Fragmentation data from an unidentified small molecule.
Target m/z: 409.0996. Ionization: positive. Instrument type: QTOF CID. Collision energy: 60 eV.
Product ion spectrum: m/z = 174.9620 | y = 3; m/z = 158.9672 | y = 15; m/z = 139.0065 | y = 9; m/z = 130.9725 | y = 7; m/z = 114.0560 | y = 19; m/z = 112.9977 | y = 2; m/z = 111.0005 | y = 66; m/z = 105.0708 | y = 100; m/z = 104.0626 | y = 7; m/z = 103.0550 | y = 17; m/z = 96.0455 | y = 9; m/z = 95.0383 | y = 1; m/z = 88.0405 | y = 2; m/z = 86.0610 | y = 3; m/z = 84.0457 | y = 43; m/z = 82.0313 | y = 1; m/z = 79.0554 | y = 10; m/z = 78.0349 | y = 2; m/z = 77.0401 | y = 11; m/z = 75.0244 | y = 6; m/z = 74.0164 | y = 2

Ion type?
[M+H]+
What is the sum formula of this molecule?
C19H21ClN2O4S
Predicted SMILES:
O=C(NCCc1ccccc1)C1CN(S(=O)(=O)c2ccccc2Cl)CCO1
